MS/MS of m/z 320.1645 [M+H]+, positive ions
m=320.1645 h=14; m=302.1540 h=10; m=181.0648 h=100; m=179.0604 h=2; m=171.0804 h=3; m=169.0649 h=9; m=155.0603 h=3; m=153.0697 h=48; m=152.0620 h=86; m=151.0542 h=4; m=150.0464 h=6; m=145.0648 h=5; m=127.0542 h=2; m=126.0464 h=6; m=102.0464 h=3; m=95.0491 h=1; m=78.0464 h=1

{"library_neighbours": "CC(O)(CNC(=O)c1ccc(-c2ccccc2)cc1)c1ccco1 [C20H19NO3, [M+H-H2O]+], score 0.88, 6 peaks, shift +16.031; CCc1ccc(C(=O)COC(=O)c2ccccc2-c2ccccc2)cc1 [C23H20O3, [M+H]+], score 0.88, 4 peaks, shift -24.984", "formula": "C21H21NO2", "fragments": "302.1540 C21H20NO+, 181.0648 C13H9O+, 153.0697 C12H9+, 152.0620 C12H8+, 151.0542 C12H7+, 102.0464 C8H6+", "smiles": "O=C(c1ccc(-c2ccccc2)cc1)N1CC2CC3CC2C1C3O", "instrument": "Orbitrap ID-X, MSn scans merged into one pseudo-MS2", "collision_energy": "merged NCE 20/30/40/60"}
